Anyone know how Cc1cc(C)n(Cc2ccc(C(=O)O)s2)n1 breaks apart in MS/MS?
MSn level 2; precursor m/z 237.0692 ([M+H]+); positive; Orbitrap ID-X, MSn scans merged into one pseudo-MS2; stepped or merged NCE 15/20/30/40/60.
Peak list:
41.039=4
44.979=36
51.023=2
53.039=36
55.018=3
68.979=8
69.033=3
85.011=26 "C4H5S+"
97.011=99 "C5H5S+"
113.006=79 "C5H5OS+"
141.000=100 "C6H5O2S+"
237.069=10 "C11H13N2O2S+"
